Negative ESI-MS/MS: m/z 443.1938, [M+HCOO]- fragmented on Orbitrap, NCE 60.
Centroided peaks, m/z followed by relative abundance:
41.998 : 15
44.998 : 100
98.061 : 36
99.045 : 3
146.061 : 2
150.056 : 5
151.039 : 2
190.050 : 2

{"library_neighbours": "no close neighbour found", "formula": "C21H26N4O4", "fragments": "150.056 C8H8NO2-, 98.061 C5H8NO-, 41.998 CNO-", "diagnostic_ions": "41.998 = cyanate", "groups": "amide, methoxy, benzene ring, piperidine", "name": "N-{2-[2-(5-cyclobutyl-1,3,4-oxadiazol-2-yl)piperidin-1-yl]-2-oxoethyl}-3-methoxybenzamide", "smiles": "COc1cccc(C(=O)NCC(=O)N2CCCCC2c2nnc(C3CCC3)o2)c1"}
